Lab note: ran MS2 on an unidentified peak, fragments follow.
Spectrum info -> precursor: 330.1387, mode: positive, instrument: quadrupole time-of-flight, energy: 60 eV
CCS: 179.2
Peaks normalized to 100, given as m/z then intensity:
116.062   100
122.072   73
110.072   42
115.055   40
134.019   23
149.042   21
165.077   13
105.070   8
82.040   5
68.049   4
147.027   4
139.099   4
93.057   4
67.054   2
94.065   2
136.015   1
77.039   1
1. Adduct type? [M+H]+
2. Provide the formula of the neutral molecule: C16H19N5OS
3. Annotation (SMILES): O=C(NCc1nnc2n1CCC2)NC1CCSc2ccccc21
